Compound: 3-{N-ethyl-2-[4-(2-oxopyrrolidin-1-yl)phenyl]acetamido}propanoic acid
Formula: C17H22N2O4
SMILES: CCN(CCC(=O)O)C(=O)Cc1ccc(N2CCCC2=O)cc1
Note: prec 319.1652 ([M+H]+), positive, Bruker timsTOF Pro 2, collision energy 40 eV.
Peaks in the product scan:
Major (30-100%): m/z 174.092 [C11H12NO+]
Moderate (5-30%): m/z 106.065 [C7H8N+]; 118.087 [C5H12NO2+]; 202.087 [C12H12NO2+]
Minor (0-5%): m/z 131.086 [C10H11+]
